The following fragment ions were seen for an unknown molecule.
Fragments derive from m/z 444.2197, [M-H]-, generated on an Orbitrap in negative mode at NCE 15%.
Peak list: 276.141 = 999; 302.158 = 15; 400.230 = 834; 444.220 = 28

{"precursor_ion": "C25H34NO4S-", "formula": "C25H35NO4S", "class": "Thiophene carboxylic acids and derivatives", "smiles": "CC1CCC(C(=O)N(c2cc(C#CC(C)(C)C)sc2C(=O)O)C2CCC(O)CC2)CC1", "name": "Lomibuvir"}
